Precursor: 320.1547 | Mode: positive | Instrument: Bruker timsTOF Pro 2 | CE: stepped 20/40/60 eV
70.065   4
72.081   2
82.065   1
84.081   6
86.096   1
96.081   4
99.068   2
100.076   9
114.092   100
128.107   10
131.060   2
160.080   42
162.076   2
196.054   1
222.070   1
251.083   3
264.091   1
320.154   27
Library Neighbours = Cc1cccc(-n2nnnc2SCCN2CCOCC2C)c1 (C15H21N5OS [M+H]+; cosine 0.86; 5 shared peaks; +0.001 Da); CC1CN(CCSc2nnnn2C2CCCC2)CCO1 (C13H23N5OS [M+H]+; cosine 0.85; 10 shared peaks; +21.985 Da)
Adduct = [M+H]+
Candidate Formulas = C11H24ClF2N3O3 (0.0 ppm), C15H21N5OS (+2.3 ppm), C14H23ClFN3O2 (+3.6 ppm); 32 CHNOPSFCl formulas within 10 ppm
Formula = C15H21N5OS
Precursor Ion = C15H22N5OS+
Fragments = 160.080 C7H14NOS+, 128.107 C7H14NO+, 114.092 C6H12NO+, 100.076 C5H10NO+, 84.081 C5H10N+
Smiles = O1CCN(CCSc2nnnn2-c2ccc(C)cc2)CC1C
